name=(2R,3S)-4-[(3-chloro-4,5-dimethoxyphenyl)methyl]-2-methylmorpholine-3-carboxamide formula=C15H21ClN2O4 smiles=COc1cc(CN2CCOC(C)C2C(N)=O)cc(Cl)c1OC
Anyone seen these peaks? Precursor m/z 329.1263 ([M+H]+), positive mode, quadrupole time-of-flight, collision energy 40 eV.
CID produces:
| peak_mz | rel_int | Ion |
| ---: | ---: | ---: |
| 77.039 | 0.06 | C6H5+ |
| 79.055 | 0.02 | C6H7+ |
| 107.050 | 0.03 | C7H7O+ |
| 120.021 | 0.05 |  |
| 135.045 | 0.03 | C8H7O2+ |
| 141.011 | 0.05 | C7H6ClO+ |
| 170.013 | 0.02 | C8H7ClO2+ |
| 185.037 | 1.00 | C9H10ClO2+ |
Collision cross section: 176.7
